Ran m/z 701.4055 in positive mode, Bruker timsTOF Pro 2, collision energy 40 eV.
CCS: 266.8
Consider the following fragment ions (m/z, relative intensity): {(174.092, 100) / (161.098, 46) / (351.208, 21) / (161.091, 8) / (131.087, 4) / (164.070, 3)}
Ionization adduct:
[2M+H]+
From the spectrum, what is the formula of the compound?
C22H26N2O2
Fragment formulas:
351.208 C22H27N2O2+, 174.092 C11H12NO+, 161.098 C11H13O+
Structure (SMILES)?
CC1(C)Cc2cccc(CNCc3ccc(N4CCCC4=O)cc3)c2O1
